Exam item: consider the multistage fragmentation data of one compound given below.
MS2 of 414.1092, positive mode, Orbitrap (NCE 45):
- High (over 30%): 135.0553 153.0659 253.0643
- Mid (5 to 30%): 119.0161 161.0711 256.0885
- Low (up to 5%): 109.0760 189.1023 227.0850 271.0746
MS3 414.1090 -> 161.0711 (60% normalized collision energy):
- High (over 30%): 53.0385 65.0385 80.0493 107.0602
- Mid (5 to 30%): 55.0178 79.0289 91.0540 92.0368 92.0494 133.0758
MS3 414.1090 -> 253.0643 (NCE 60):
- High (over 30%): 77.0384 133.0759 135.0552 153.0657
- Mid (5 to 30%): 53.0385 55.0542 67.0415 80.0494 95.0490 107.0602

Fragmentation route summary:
C18H19F3N3O3S+ -(C9H10F3NO2S)-> C9H9N2O+
C18H19F3N3O3S+ -(C7H6F3N)-> C11H13N2O3S+
What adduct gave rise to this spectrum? [M+H]+. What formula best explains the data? C18H18F3N3O3S. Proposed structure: O=C(Nc1ccccc1C(F)(F)F)c1c2c(nn1C1CCS(=O)(=O)C1)CCC2.
